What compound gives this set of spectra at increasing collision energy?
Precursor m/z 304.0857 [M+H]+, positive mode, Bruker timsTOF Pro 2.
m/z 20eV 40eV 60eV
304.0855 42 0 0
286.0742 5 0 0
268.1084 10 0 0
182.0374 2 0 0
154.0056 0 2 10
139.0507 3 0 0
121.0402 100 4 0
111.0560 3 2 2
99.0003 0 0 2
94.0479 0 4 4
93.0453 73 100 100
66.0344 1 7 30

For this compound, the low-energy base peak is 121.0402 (C6H5N2O+) and the high-energy base peak is 93.0453 (C5H5N2+).
fragments: 154.0056 C7H5ClNO+; 121.0402 C6H5N2O+; 93.0453 C5H5N2+; 66.0344 C4H4N+
formula: C15H14ClN3O2
smiles: Cc1cnc(C(=O)N2CC(C)Oc3c(Cl)cccc32)cn1
name: 8-chloro-2-methyl-4-(5-methylpyrazine-2-carbonyl)-3,4-dihydro-2H-1,4-benzoxazine
